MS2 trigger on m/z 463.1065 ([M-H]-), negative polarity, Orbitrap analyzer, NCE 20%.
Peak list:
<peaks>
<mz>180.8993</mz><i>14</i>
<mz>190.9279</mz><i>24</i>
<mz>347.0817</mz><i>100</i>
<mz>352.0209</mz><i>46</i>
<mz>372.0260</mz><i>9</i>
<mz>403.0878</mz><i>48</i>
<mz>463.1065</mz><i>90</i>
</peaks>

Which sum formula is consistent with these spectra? C18H18ClF5N6O. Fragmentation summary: 403.0878 C18H14ClF2N6O-. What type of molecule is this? Diazines / Pyrimidines and pyrimidine derivatives. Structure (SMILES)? CNCCCOc1cc(F)c(-c2c(Cl)nc3ncnn3c2NC(C)C(F)(F)F)c(F)c1. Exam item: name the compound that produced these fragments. Cevipabulin.
